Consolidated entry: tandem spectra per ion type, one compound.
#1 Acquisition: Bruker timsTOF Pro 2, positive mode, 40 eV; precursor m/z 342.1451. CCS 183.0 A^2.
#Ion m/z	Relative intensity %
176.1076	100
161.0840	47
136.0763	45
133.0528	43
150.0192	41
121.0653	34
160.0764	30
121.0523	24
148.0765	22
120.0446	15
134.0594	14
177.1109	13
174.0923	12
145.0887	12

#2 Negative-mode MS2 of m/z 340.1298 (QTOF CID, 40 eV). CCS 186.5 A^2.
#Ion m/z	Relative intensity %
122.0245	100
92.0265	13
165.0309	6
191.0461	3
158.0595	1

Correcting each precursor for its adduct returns 341.1378 from 342.1451 as [M+H]+, 341.1371 from 340.1298 as [M-H]-.
1. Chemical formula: C18H19N3O4
2. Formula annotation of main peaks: from the [M+H]+ precursor, 176.1076 C11H14NO+; 161.0840 C10H11NO+; 150.0192 C7H4NO3+; 136.0763 C8H10NO+; 133.0528 C8H7NO+
3. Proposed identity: N-[1-(2-methoxyphenyl)pyrrolidin-3-yl]-4-nitrobenzamide
4. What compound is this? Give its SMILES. COc1ccccc1N1CCC(NC(=O)c2ccc([N+](=O)[O-])cc2)C1
